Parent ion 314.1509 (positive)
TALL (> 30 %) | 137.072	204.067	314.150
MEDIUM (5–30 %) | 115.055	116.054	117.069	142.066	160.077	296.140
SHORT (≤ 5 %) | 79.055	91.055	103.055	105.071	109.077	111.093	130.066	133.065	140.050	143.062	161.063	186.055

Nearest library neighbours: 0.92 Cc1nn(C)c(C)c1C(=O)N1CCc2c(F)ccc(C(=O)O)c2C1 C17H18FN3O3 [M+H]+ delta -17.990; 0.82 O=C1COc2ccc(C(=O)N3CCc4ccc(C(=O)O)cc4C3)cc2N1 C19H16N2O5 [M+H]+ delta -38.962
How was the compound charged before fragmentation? [M+H]+
Mass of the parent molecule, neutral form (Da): 313.1426
Possible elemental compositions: C17H19N3O3 (+3.1 ppm), C11H21F2N3O5 (-4.2 ppm), C13H23F3NO2P (+5.7 ppm), C12H25F2N3S2 (-6.9 ppm), C22H19NO (-9.7 ppm); 34 CHNOPSFCl formulas within 10 ppm
Molecular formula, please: C17H19N3O3
Fragmentation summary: 204.067 C11H10NO3+, 142.066 C10H8N+, 137.072 C7H9N2O+
Which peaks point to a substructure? 91.055 = benzyl/tropylium
Translate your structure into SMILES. Cc1nn(C)c(C)c1C(=O)N1CCc2cccc(C(=O)O)c2C1
Which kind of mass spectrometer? Bruker timsTOF Pro 2
CE: 20/40/60 eV combined
Collision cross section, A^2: 171.2
